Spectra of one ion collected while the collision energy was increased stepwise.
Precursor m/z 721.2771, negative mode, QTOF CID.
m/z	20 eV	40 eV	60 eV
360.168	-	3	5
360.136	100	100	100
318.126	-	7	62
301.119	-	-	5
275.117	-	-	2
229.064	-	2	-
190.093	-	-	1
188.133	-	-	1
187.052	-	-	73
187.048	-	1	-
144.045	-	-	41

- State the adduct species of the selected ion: [2M-H]-
- Major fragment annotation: 360.136 C21H18N3O3-, 318.126 C19H16N3O2-, 187.052 C10H7N2O2-, 144.045 C9H6NO-
- Molecular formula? C21H19N3O3
- Best-matching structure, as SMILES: CC(=O)N1CCC(NC(=O)c2c[nH]c(=O)c3ccccc23)c2ccccc21
